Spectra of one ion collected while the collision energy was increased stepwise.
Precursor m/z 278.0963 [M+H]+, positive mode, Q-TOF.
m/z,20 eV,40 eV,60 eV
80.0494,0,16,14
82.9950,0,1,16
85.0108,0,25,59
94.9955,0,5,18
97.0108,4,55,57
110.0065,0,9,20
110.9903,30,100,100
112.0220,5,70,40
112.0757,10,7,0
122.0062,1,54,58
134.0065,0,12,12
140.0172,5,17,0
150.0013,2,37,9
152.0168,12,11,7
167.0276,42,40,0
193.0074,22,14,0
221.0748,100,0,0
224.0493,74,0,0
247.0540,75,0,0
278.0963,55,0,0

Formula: C13H15N3O2S
Smiles: CN(CC1CC1)C(=O)Nc1cc(-c2cccs2)on1
